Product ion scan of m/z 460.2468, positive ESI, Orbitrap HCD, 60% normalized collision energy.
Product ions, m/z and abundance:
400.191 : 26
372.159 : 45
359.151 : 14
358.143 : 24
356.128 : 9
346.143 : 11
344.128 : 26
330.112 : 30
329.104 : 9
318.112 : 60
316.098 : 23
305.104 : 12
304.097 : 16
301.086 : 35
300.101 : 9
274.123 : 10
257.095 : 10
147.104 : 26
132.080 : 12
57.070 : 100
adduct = [M+H]+
formula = C29H33NO4
name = Trifarotene
smiles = CC(C)(C)c1cc(-c2cc(-c3ccc(C(=O)O)cc3)ccc2OCCO)ccc1N1CCCC1
